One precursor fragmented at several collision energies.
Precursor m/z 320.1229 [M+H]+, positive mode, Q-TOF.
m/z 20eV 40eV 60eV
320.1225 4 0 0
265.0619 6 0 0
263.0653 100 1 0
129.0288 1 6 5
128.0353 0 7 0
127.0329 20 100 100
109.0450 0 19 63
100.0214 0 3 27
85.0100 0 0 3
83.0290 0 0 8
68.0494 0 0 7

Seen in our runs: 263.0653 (C13H12FN2OS+) tops the low-energy scan, 127.0329 (C5H7N2S+) tops the high-energy scan.
{"formula": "C16H18FN3OS", "smiles": "CCN1CCc2nc(NC(=O)Cc3cccc(F)c3)sc2C1"}
